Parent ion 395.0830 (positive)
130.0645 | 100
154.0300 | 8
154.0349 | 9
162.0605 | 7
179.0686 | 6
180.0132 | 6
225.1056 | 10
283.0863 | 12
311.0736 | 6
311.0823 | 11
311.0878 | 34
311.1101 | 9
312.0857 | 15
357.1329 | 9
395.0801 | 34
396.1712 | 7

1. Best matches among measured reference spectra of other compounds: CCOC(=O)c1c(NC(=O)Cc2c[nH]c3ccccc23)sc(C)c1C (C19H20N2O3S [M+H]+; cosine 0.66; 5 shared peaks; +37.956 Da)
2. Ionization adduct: [M+K]+
3. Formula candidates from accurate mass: C27H16O (-0.8 ppm), C19H20N2O3S (+1.1 ppm), C14H23F3N2OS2 (-1.5 ppm), C10H19F2N6O4P (+7.0 ppm), C12H25N2O6PS (+7.7 ppm); 99 CHNOPSFCl formulas within 10 ppm
4. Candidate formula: C19H20N2O3S
5. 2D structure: CCOC(=O)c1cc(CC)sc1NC(=O)Cc1c[nH]c2ccccc12
6. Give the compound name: ethyl 5-ethyl-2-[2-(1H-indol-3-yl)acetamido]thiophene-3-carboxylate
7. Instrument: Bruker timsTOF Pro 2
8. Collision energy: stepped 20/40/60 eV
9. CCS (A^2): 199.0
